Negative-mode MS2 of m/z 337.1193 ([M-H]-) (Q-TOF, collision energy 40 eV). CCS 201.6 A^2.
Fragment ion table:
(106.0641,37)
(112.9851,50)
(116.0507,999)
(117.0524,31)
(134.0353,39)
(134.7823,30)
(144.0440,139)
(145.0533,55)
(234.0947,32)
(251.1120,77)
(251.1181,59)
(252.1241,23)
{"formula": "C19H18N2O4", "smiles": "CC(=O)N1c2ccccc2CC1C(=O)NCc1cccc(C(=O)O)c1", "name": "3-({[(2S)-1-acetyl-2,3-dihydro-1H-indol-2-yl]formamido}methyl)benzoic acid"}
